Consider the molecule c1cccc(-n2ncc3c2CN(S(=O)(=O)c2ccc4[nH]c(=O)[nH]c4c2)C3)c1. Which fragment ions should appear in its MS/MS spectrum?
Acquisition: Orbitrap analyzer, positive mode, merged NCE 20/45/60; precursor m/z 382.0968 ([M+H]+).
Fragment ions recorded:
81.045: 7 C4H5N2+
83.060: 21
105.045: 8 C6H5N2+
130.065: 25
144.068: 9 C9H8N2+
149.035: 8
151.050: 20
156.068: 5
157.076: 40 C10H9N2+
158.084: 19 C10H10N2+
159.092: 6 C10H11N2+
169.076: 12 C11H9N2+
183.079: 6
184.087: 100 C11H10N3+
185.095: 5 C11H11N3+
382.097: 65 C18H16N5O3S+
